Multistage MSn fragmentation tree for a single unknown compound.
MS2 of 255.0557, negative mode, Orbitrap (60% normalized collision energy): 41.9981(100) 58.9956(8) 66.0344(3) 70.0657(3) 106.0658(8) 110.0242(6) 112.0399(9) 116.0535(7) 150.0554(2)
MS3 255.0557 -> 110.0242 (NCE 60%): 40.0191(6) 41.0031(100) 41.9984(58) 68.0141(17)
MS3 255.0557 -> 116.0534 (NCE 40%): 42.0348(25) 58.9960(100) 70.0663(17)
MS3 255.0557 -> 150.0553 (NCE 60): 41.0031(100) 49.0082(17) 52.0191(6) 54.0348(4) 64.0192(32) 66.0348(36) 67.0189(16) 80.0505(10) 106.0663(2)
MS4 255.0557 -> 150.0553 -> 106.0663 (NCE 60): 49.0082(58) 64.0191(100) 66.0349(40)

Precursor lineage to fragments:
C9H11N4O3S- -(C4HN3O3)-> C5H10NS-
Question: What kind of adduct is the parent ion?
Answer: [M-H]-
Question: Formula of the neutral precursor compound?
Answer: C9H12N4O3S
Question: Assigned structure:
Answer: O=C(c1n[nH]c(=O)[nH]c1=O)N1CCCSCC1
